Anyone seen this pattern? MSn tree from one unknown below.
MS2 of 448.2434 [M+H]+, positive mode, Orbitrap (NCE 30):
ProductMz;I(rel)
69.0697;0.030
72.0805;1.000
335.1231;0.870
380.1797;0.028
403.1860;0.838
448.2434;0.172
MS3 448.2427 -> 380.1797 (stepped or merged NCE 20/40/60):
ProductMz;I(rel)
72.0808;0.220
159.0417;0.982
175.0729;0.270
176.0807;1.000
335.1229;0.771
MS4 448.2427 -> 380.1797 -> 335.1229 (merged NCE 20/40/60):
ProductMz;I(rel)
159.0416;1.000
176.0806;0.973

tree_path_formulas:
C22H29F3N7+ -(C5H8)-> C17H21F3N7+ -(C2H7N)-> C15H14F3N6+
Formula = C22H28F3N7
Smiles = CC(C1CC1)n1cnc2c(NCc3cccc(C(F)(F)F)c3)nc(NCCN(C)C)nc21
